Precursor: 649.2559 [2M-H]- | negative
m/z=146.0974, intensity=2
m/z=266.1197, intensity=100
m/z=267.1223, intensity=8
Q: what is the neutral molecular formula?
C19H19NO4
What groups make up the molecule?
carboxylic acid; amide; benzene ring
Which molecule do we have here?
2-[4-(5-methyl-1,2,3,4-tetrahydroquinoline-1-carbonyl)phenoxy]acetic acid
Annotated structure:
Cc1cccc2c1CCCN2C(=O)c1ccc(OCC(=O)O)cc1
Which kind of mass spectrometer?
Bruker timsTOF Pro 2
CE:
60 eV
CCS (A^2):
240.2
